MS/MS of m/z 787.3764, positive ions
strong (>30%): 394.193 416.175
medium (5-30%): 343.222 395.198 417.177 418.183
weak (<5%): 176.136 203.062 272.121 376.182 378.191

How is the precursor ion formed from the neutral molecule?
[2M+H]+
Exact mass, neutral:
393.1853
Molecular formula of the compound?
C23H24FN3O2
What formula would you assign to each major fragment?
376.182 C23H23FN3O+
Calc. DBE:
13
Which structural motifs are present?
amide; alcohol; benzene ring; piperidine; pyrazole; aryl fluoride
Compound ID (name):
[(3R,4R)-1-[1-(4-fluorophenyl)-5-methyl-1H-pyrazole-3-carbonyl]-4-phenylpiperidin-3-yl]methanol
Report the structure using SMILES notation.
Cc1cc(C(=O)N2CCC(c3ccccc3)C(CO)C2)nn1-c1ccc(F)cc1
Instrument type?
Bruker timsTOF Pro 2
Which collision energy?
20/40/60 eV combined
Collision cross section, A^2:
266.3
